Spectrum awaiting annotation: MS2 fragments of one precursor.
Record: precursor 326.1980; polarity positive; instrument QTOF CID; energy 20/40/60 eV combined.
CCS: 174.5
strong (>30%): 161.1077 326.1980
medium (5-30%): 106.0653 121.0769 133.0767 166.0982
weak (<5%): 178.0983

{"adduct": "[M+H]+", "precursor_ion": "C18H24N5O+", "formula": "C18H23N5O", "rdbe": "10", "smiles": "c1ncn2c1CC(C(=O)NCc1ccc(N3CCCC3)nc1)CC2"}
